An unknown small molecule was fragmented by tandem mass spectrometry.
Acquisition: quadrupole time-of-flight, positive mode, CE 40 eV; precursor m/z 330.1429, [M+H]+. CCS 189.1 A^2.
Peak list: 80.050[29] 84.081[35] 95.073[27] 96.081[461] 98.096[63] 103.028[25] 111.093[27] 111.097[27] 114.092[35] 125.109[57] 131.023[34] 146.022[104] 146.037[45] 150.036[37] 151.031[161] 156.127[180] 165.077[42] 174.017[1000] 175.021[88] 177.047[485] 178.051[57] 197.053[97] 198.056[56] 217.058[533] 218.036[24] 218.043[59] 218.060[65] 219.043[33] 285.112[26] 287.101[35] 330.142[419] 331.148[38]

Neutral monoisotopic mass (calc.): 329.1351
Looking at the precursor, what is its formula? C15H19F3N3O2+
Annotate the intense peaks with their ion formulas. 217.058 C12H7F2N2+; 174.017 C7H3F3NO+; 96.081 C6H10N+
Propose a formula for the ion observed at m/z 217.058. C12H7F2N2+
Seeing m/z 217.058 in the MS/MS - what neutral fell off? C3H12FNO2
Substructure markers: 84.081 = tetrahydropyridinium (piperidine type)
Write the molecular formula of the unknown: C15H18F3N3O2
DBE: 7
What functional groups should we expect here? amide, tertiary amine, pyridine, piperidine, morpholine, trifluoromethyl
2D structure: CN1CCC2OCCN(C(=O)c3cccnc3C(F)(F)F)C2C1
Name: 3-{6-methyl-octahydro-2H-pyrido[4,3-b][1,4]oxazine-4-carbonyl}-2-(trifluoromethyl)pyridine
